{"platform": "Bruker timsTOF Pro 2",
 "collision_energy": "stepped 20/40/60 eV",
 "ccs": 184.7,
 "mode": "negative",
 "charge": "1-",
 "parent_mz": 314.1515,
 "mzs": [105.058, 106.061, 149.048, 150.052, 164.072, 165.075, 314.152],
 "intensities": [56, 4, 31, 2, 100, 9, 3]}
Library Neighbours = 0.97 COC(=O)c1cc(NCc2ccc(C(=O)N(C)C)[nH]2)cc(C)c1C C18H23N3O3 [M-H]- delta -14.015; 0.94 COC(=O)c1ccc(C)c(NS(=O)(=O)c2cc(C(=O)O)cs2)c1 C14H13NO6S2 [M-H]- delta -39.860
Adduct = [M-H]-
Formula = C17H21N3O3
Smiles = COC(=O)c1ccc(C)c(NCc2ccc(C(=O)N(C)C)[nH]2)c1
